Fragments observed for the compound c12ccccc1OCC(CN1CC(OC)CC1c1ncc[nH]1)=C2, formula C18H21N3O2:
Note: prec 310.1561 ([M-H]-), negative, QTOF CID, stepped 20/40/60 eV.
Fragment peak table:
278.1309; 100 "C17H16N3O-"
172.0877; 71 "C10H10N3-"
160.0770; 42 "C10H10NO-"
310.1565; 35 "C18H20N3O2-"
132.0563; 27 "C7H6N3-"
198.0927; 16 "C13H12NO-"
105.0460; 15 "C6H5N2-"
133.0649; 13 "C9H9O-"
131.0482; 6
144.0562; 5 "C8H6N3-"
117.0451; 5 "C7H5N2-"
93.0464; 4 "C5H5N2-"
CCS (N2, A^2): 175.4
